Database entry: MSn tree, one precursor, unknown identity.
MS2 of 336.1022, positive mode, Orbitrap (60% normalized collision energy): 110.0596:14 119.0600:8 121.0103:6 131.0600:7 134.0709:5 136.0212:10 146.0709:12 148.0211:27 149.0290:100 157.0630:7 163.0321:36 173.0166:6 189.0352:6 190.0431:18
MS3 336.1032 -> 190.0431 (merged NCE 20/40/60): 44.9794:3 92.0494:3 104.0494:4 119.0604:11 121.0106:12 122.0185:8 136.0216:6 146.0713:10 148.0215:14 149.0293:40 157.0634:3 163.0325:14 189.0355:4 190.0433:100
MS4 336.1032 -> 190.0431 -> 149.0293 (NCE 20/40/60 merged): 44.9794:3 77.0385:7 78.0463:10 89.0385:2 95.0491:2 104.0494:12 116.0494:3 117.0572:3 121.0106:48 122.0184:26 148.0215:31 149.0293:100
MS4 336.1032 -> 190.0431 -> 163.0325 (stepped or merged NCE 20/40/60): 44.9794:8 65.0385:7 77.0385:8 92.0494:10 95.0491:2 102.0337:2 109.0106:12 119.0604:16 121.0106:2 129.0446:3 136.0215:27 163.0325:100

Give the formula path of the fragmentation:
C16H14N7S+ -(C7H6N4)-> C9H8N3S+ -(CHN2)-> C8H7NS+
C16H14N7S+ -(C7H6N4)-> C9H8N3S+ -(CHN)-> C8H7N2S+
Ion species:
[M+H]+
Which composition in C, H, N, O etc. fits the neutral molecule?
C16H13N7S
Propose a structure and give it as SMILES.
Cc1cccnc1Nc1nc(-c2cccc(-n3cnnn3)c2)cs1
